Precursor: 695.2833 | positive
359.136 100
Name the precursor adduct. [2M+Na]+. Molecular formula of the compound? C20H20N2O3. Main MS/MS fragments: 359.136 C20H20N2NaO3+. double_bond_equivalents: 12. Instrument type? Bruker timsTOF Pro 2. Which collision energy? 60 eV. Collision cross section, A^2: 258.4.
